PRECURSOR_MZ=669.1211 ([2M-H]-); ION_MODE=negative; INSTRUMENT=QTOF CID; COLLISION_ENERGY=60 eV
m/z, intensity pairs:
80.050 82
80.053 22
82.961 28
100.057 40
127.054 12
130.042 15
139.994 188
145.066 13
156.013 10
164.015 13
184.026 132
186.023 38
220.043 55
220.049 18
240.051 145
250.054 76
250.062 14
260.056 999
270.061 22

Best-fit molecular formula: C13H15F2NO5S
Which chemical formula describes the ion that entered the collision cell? C26H29F4N2O10S2-
Major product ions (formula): 139.994 C6H4O2S-; 100.057 C5H7FN-; 80.050 C5H6N-
rdbe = 6
Which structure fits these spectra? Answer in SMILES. COc1ccc(S(=O)(=O)NC2(C)CC(F)(F)C2)cc1C(=O)O
Assigned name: 5-[(3,3-difluoro-1-methylcyclobutyl)sulfamoyl]-2-methoxybenzoic acid
